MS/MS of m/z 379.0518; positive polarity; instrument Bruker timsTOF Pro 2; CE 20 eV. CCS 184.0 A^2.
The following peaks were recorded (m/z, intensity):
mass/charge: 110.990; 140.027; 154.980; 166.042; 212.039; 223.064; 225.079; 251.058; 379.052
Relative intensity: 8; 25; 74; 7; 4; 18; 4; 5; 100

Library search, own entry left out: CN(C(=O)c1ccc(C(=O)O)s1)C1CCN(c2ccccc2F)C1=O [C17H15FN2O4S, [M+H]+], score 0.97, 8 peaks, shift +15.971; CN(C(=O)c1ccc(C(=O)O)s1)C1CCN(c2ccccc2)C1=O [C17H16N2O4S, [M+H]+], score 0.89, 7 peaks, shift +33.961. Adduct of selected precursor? [M+H]+. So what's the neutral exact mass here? 378.0441. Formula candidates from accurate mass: C12H12F2N4O6S (-0.1 ppm), C17H15ClN2O4S (+1.1 ppm), C10H12ClFN8O3S (+5.2 ppm), C9H11ClF4N6O4 (-5.6 ppm); 196 CHNOPSFCl formulas within 10 ppm. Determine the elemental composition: C17H15ClN2O4S. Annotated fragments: 223.064 C11H12ClN2O+; 154.980 C6H3O3S+; 140.027 C7H7ClN+. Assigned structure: CN(C(=O)c1ccc(C(=O)O)s1)C1CCN(c2ccccc2Cl)C1=O.
